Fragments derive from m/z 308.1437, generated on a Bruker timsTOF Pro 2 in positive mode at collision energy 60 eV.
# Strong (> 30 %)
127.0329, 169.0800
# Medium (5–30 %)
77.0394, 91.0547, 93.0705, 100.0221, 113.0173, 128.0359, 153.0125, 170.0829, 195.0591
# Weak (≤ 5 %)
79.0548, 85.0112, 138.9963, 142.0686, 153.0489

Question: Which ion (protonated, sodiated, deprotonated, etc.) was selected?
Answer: [M+H]+
Question: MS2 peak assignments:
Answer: 195.0591 C9H11N2OS+; 169.0800 C8H13N2S+; 153.0125 C6H5N2OS+; 127.0329 C5H7N2S+; 113.0173 C4H5N2S+
Question: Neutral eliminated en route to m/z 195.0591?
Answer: C6H11NO
Question: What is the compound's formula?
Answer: C15H21N3O2S
Question: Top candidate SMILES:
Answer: n1c(NC(=O)NC2CC3CCC2O3)sc2c1CCC(C)C2
Question: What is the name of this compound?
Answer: 3-(6-methyl-4,5,6,7-tetrahydro-1,3-benzothiazol-2-yl)-1-{7-oxabicyclo[2.2.1]heptan-2-yl}urea
